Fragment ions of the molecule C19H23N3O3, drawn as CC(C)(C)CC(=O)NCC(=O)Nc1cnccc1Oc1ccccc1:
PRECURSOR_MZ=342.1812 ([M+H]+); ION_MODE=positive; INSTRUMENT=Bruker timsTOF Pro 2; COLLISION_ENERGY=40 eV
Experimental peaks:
|mass/charge|Int.|Annotation|
|---|---|---|
|71.0852|25|C5H11+|
|99.0804|112|C6H11O+|
|121.0401|22|C6H5N2O+|
|150.0665|108|C7H8N3O+|
|187.0872|999|C11H11N2O+|
|199.0871|309|C12H11N2O+|
|227.0806|20|C13H11N2O2+|
|244.1084|601|C13H14N3O2+|
